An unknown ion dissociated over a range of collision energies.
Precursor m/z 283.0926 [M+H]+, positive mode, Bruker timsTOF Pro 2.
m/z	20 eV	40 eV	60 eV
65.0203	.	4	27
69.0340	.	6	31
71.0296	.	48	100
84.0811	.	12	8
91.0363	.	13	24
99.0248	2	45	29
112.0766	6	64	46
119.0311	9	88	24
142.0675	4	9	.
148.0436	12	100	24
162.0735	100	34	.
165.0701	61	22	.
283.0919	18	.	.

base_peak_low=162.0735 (C7H10F2NO+); base_peak_high=71.0296 (C4H4F+)
Question: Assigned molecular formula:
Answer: C10H16F2N2O3S
Question: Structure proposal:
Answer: CC1C(C(=O)NCCN2CCCS2(=O)=O)C1(F)F
